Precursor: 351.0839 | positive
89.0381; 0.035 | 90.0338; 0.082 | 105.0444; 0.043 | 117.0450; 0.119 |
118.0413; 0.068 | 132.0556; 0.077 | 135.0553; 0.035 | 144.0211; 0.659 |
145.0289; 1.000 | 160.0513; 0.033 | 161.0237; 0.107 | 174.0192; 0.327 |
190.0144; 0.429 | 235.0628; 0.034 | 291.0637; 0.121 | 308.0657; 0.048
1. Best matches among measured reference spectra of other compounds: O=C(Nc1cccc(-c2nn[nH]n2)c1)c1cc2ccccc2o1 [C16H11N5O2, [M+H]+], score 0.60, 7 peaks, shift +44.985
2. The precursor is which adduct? [M+H]+
3. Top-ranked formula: C16H10N6O4
4. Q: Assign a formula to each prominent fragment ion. 190.0144 C9H4NO4+; 174.0192 C9H4NO3+; 145.0289 C9H5O2+
5. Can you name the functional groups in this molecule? amide; nitro; benzene ring; furan
6. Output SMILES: O=C(Nc1cccc(-c2nnn[nH]2)c1)c1cc2cc([N+](=O)[O-])ccc2o1
7. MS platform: Bruker timsTOF Pro 2
8. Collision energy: 40 eV
9. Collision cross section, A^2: 192.9
